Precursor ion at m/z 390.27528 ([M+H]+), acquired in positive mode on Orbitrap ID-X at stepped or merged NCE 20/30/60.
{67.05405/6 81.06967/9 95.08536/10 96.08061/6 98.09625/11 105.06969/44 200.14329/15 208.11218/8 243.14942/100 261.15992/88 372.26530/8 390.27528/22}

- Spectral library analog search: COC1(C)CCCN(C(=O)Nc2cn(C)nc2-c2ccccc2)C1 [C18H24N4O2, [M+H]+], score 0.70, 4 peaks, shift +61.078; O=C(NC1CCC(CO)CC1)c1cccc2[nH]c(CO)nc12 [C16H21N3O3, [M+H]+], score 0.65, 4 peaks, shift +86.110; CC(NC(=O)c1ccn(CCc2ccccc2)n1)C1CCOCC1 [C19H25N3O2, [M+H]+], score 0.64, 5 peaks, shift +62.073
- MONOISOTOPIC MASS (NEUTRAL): 389.2678
- Write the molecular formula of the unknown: C22H35N3O3
- Translate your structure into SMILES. CC1CC(CNC(=O)NCC2CCN(CC(O)c3ccccc3)CC2)CCO1
